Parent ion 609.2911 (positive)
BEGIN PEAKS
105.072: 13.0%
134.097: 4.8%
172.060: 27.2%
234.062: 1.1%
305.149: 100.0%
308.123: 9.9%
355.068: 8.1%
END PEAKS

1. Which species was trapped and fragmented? [2M+H]+
2. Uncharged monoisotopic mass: 304.1423
3. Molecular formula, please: C16H20N2O4
4. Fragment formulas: 305.149 C16H21N2O4+; 172.060 C7H10NO4+; 105.072 C8H9+
5. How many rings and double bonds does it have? 8
6. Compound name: 2-{N-methyl-1-[5-oxo-1-(2-phenylethyl)pyrrolidin-3-yl]formamido}acetic acid
7. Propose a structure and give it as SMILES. CN(CC(=O)O)C(=O)C1CC(=O)N(CCc2ccccc2)C1
8. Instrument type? Bruker timsTOF Pro 2
9. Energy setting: 40 eV
10. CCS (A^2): 233.5
